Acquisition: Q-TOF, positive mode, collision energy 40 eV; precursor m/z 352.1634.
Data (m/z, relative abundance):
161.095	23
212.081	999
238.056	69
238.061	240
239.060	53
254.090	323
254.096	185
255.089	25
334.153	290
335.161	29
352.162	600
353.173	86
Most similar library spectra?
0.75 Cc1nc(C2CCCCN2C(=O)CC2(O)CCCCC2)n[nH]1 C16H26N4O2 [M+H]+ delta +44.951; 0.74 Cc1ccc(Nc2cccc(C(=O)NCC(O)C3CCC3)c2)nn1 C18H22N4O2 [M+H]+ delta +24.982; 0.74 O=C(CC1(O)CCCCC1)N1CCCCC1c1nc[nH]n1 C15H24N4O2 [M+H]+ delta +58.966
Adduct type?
[M+Na]+
So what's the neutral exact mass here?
329.1739
MolecularFormula:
C18H23N3O3
Which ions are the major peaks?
334.153 C18H21N3NaO2+; 254.090 C12H13N3NaO2+; 238.061 C13H8N3O2+; 212.081 C10H11N3NaO+
Structure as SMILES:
Cc1c[nH]c(=O)n1-c1cccc(NC(=O)CC2(O)CCCCC2)c1
